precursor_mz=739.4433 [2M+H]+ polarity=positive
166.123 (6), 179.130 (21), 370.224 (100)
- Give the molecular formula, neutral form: C20H27N5O2
- Groups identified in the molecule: phenol; urea; benzene ring; piperidine
- Any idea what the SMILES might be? c1cc(CCC(C)NC(=O)N2CCC(Nc3cccnn3)CC2)ccc1O
- Instrument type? Bruker timsTOF Pro 2
- Which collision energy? 40 eV
- Collision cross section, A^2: 269.3
